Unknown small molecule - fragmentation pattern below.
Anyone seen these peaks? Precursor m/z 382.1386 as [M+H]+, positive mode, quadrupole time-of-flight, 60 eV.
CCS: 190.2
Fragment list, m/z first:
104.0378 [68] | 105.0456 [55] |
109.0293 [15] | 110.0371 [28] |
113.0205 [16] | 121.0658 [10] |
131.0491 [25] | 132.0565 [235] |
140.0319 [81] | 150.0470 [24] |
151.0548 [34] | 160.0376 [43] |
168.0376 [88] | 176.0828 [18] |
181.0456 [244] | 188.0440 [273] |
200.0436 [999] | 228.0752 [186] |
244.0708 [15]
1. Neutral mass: 381.1300
2. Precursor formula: C18H19F3N3O3+
3. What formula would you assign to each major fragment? 228.0752 C10H9F3N3+; 200.0436 C8H5F3N3+; 188.0440 C7H5F3N3+
4. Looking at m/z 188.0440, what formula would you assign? C7H5F3N3+
5. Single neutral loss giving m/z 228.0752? C8H10O3
6. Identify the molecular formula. C18H18F3N3O3
7. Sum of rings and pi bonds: 10
8. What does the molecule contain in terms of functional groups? alcohol; benzene ring; pyridine; pyrazole; trifluoromethyl
9. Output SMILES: c12ccncc1c(C(F)(F)F)nn2CC(O)COc1ccc(OCC)cc1
